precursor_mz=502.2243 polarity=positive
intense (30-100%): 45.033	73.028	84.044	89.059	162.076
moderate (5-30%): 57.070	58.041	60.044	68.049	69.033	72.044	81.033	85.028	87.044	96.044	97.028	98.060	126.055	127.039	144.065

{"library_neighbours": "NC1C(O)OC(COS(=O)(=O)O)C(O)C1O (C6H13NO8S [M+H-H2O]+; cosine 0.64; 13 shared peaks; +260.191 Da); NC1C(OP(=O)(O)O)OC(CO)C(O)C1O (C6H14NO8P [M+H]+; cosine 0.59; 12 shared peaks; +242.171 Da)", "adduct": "[M+H]+", "neutral_mass": "501.2170", "formula": "C18H35N3O13", "fragments": "162.076 C6H12NO4+; 73.028 C3H5O2+; 45.033 C2H5O+", "class": "Organic oxygen compounds > Organooxygen compounds > Carbohydrates and carbohydrate conjugates", "name": "D-Glucosaminide", "smiles": "NC1C(OC2C(CO)OC(OC3C(CO)OC(O)C(N)C3O)C(N)C2O)OC(CO)C(O)C1O", "reported_from": "Mycosphaerella pinodes", "instrument": "Orbitrap ID-X", "collision_energy": "NCE 60"}
